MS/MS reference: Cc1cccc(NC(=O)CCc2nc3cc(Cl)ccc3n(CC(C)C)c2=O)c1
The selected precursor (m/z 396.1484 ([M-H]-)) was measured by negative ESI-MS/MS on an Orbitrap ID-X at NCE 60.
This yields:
(146.048 228)
(170.047 1000)
(173.034 218)
(206.024 540)
(232.003 290)
(263.094 189)
